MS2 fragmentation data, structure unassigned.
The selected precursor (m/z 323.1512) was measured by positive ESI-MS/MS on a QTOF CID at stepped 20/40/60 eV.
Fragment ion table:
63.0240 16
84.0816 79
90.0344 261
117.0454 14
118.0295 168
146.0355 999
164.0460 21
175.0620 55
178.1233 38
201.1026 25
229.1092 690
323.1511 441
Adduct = [M+H]+
Formula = C18H18N4O2
Smiles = O=C(c1cccc2nn[nH]c12)N1CCCC1COc1ccccc1
Name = 7-[2-(phenoxymethyl)pyrrolidine-1-carbonyl]-1H-1,2,3-benzotriazole
